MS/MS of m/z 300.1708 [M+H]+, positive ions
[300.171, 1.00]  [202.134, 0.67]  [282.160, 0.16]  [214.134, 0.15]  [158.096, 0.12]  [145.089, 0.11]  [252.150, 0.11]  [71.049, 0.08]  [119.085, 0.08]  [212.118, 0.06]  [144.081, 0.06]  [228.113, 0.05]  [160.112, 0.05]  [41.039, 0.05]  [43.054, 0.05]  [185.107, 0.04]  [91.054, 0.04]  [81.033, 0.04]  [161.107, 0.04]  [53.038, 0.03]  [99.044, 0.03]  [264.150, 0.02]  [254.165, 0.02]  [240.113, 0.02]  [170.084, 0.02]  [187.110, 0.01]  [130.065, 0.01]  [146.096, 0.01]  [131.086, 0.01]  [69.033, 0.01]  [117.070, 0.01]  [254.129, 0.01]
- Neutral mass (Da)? 299.1634
- Deduce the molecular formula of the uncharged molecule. C17H21N3O2
- For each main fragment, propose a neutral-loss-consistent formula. 282.160 C17H20N3O+; 252.150 C16H18N3+; 214.134 C13H16N3+; 202.134 C12H16N3+; 71.049 C4H7O+
- how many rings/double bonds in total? 9
- Structural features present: amide, benzene ring, pyrazole
- Annotation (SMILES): Cc1cc(C)c(-c2cc(NC(=O)C3CCOC3)n[nH]2)cc1C
- Name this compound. N-[3-(2,4,5-trimethylphenyl)-1H-pyrazol-5-yl]oxolane-3-carboxamide
- MS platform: Orbitrap ID-X
- CE: merged NCE 20/30/45/60
